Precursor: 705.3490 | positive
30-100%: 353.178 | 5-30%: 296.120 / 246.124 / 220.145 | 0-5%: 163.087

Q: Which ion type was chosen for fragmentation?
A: [2M+H]+
Q: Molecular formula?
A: C17H22F2N4O2
Q: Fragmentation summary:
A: 353.178 C17H23F2N4O2+; 246.124 C13H16N3O2+; 220.145 C12H18N3O+
Q: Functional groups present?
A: amide; lactam; imidazole
Q: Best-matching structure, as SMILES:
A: Cn1ccnc1C1C(C(=O)NC2CC(F)(F)C2)CCC(=O)N1C1CC1
Q: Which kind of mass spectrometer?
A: Bruker timsTOF Pro 2
Q: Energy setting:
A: 40 eV
Q: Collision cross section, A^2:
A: 244.3
